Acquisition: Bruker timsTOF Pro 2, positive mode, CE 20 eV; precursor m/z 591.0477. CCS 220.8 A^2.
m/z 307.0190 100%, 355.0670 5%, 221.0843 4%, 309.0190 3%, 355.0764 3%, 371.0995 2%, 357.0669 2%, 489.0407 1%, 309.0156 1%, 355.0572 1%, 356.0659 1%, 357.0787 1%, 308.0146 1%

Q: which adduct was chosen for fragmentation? [2M+Na]+. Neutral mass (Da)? 284.0289. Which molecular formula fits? C11H12N2O3S2. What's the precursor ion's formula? C22H24N4NaO6S4+.
